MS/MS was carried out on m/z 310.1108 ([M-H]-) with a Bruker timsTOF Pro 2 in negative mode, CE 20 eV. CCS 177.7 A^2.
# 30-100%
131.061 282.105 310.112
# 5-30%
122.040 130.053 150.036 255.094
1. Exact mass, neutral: 311.1182
2. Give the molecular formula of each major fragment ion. 150.036 C8H5FNO-; 122.040 C7H5FN-
3. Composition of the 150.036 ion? C8H5FNO-
4. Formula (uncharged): C16H14FN5O
5. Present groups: amide, benzene ring, aryl fluoride
6. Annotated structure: Cc1cc(C(=O)NCc2cccc(F)c2)ccc1-n1cnnn1
